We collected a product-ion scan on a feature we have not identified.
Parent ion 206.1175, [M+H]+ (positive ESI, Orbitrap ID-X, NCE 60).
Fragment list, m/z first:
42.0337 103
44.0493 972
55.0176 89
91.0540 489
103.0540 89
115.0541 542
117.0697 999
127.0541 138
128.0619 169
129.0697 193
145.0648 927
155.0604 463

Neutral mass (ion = [M+H]+): 206.1175 - 1.0073 = 205.1102 Da.
The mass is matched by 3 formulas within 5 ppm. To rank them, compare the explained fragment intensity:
C12H15NO2 -0.3 ppm, 88%
C7H16ClN5 +3.9 ppm, 39%
C5H15N7S -3.6 ppm, 21%
Evidence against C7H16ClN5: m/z 117.0697 is matched only by C9H9+ from C12H15NO2.
We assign C12H15NO2, which fits the MS/MS peaks best (-0.3 ppm; RDBE = 6).
Fragment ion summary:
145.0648 C10H9O+, loss of C2H7NO
129.0697 C10H9+, loss of C2H7NO2
128.0619 C10H8+, loss of C2H8NO2
117.0697 C9H9+, loss of C3H7NO2
115.0541 C9H7+, loss of C3H9NO2
91.0540 C7H7+, loss of C5H9NO2; benzyl/tropylium
44.0493 C2H6N+, loss of C10H10O2
Each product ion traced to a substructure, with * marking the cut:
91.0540 *C(*)c1ccccc1
Confirmed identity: 1-methyl-4-phenylpyrrolidine-3-carboxylic acid, C12H15NO2, CN1CC(C(=O)O)C(c2ccccc2)C1
FYI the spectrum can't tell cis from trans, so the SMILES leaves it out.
